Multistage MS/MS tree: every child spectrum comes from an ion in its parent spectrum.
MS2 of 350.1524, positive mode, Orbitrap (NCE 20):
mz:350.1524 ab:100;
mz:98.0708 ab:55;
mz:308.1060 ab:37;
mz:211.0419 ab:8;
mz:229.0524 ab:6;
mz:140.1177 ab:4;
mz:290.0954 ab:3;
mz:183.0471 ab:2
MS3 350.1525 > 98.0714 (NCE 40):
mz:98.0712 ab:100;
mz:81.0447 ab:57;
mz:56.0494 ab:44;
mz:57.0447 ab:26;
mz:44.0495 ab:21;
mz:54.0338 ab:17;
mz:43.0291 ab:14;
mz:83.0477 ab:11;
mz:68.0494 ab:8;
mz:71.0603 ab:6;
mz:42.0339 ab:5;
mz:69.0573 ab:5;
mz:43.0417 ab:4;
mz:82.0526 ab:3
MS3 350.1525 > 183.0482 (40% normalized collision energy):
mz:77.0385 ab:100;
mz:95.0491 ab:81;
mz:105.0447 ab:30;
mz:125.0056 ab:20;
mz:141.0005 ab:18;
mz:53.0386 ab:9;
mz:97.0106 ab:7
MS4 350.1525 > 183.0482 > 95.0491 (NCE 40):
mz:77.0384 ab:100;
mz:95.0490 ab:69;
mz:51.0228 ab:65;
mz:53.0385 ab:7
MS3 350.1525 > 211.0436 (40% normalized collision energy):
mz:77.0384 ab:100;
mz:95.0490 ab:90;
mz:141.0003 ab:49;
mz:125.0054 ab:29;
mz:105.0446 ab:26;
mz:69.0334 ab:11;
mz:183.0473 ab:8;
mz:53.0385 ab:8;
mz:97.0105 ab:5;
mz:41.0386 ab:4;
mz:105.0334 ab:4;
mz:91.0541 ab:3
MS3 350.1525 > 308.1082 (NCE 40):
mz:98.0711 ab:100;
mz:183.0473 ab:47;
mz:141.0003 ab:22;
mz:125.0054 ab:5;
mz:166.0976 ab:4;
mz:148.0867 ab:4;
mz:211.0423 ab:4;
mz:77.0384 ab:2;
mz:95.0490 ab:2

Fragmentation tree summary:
C17H24N3O3S+ -(C13H16O3S)-> C4H8N3+
C17H24N3O3S+ -(C8H13N3O)-> C9H11O2S+
C17H24N3O3S+ -(C7H13N3)-> C10H11O3S+
C17H24N3O3S+ -(C3H6)-> C14H18N3O3S+
Question: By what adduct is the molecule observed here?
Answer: [M+H]+
Question: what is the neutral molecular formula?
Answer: C17H23N3O3S
Question: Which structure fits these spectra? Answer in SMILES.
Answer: c1(S(=O)(=O)CCCC(=O)Nc2cc(C)nn2C(C)C)ccccc1
